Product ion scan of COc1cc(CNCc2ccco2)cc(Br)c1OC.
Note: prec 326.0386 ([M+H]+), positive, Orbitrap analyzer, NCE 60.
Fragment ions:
- large, over 30%: 79.0541, 81.0334, 95.0490, 138.0311, 228.9861
- medium, 5 to 30%: 53.0386, 77.0385, 92.0256, 107.0491, 120.0206, 184.9597
